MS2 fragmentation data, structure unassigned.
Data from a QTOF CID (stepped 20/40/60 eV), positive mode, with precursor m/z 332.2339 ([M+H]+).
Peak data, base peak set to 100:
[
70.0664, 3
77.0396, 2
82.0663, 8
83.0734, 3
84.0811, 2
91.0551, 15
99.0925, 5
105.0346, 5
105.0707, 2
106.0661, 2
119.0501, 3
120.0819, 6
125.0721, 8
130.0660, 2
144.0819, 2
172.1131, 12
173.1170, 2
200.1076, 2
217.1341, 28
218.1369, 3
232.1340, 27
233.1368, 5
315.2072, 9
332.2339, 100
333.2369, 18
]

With [M+H]+ as the ion type, we get M = 332.2339 - 1.0073 = 331.2266.
There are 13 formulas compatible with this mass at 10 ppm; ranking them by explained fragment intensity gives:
C19H29N3O2 +2.0 ppm, 83%
C12H26FN9O +6.6 ppm, 69%
C9H27F2N9O2 +3.2 ppm, 57%
The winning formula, C19H29N3O2, shows a +2.0 ppm deviation and RDBE 7.
Interpreting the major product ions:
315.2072 C19H27N2O2+, loss of ammonia (H3N)
232.1340 C14H18NO2+, loss of C5H12N2
217.1341 C13H17N2O+, loss of C6H13NO
172.1131 C12H14N+, loss of C7H16N2O2
125.0721 C6H9N2O+, loss of C13H21NO
120.0819 C8H10N+, loss of C11H20N2O2
105.0346 C7H5O+, loss of C12H25N3O; benzoyl
91.0551 C7H7+, loss of C12H23N3O2; benzyl/tropylium
82.0663 C5H8N+, loss of C14H22N2O2
Substructure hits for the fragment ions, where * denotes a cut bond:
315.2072 *C1CCCN(C(=O)c2ccc(CN3CC(C)OC(C)C3)cc2)C1
232.1340 *C(=O)c1ccc(CN2CC(C)OC(C)C2)cc1
217.1341 *Cc1ccc(C(=O)N2CCCC(N)C2)cc1
125.0721 *C(=O)N1CCCC(N)C1
Candidate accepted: CC1CN(Cc2ccc(C(=O)N3CCCC(N)C3)cc2)CC(C)O1, C19H29N3O2.
